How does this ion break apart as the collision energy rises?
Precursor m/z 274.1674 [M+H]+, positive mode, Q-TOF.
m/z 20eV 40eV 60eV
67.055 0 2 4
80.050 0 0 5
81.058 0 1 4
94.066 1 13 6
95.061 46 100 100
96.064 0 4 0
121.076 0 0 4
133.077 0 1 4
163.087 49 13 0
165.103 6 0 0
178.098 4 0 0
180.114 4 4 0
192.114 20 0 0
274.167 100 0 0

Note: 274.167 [C14H20N5O+] is the top peak at low CE, replaced by 95.061 [C5H7N2+] once the energy is high.
1. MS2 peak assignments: 192.114 C10H14N3O+, 163.087 C9H11N2O+, 95.061 C5H7N2+
2. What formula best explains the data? C14H19N5O
3. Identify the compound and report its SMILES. Cc1ncc(C(=O)NCc2cnn(C)c2)c(C(C)C)n1
